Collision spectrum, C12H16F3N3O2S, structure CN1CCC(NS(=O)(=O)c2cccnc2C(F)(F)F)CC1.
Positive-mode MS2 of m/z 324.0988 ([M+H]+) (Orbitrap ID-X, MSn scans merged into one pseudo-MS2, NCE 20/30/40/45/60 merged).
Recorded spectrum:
41.0386 ... 51 (C3H5+)
42.0338 ... 158 (C2H4N+)
44.0494 ... 69 (C2H6N+)
55.0541 ... 269 (C4H7+)
68.0493 ... 40 (C4H6N+)
69.0698 ... 31 (C5H9+)
70.0650 ... 258 (C4H8N+)
81.0572 ... 38 (C5H7N+)
85.0757 ... 32 (C4H9N2+)
96.0807 ... 130 (C6H10N+)
98.0963 ... 1000 (C6H12N+)
324.0988 ... 445 (C12H17F3N3O2S+)
